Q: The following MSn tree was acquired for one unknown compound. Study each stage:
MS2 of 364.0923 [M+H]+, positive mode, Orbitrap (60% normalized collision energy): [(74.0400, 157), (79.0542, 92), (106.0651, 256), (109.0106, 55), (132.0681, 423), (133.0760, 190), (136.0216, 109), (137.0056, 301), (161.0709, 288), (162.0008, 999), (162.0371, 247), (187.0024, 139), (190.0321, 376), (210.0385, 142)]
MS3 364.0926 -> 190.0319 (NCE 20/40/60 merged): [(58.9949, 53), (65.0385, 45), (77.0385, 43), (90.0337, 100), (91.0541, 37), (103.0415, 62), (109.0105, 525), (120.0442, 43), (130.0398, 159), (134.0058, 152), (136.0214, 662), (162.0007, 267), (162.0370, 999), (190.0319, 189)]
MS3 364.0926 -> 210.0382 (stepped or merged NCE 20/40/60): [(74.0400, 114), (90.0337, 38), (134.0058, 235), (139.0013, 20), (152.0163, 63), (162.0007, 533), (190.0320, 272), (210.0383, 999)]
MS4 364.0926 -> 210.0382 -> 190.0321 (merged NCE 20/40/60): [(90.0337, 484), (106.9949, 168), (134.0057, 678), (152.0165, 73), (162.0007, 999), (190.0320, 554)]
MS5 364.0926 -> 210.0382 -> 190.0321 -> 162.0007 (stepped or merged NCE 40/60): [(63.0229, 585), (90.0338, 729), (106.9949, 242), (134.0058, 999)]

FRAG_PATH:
C17H16F2N3O2S+ -(C7H8F2N2O)-> C10H8NOS+
C17H16F2N3O2S+ -(C7H7FN2O)-> C10H9FNOS+ -(FH)-> C10H8NOS+ -(C2H4)-> C8H4NOS+
- Anyone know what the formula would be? C17H15F2N3O2S
- Which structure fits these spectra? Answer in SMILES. C(CNC(=O)c1ccccc1SC(F)F)n1cc(-c2ccoc2)cn1
